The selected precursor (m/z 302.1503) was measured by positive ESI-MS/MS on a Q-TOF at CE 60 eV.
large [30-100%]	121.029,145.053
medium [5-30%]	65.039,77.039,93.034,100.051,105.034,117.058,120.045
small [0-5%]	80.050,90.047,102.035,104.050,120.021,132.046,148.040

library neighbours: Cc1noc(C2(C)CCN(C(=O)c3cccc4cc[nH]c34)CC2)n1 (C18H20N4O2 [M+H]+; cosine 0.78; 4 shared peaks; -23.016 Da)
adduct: [M+H]+
formula: C16H19N3O3
precursor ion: C16H20N3O3+
rdbe: 9
smiles: O=C(Cc1noc(-c2ccccc2O)n1)NC1CCCCC1
